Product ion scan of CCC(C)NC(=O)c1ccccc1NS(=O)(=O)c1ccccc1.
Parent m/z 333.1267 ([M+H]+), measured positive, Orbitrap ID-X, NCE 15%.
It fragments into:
Mass rel_int label
260.0378 100 C13H10NO3S+
74.0963 59 C4H12N+
333.1268 46 C17H21N2O3S+
192.1257 12 C11H16N2O+
119.0603 10 C7H7N2+
175.1231 6 C11H15N2+
234.0585 4 C12H12NO2S+
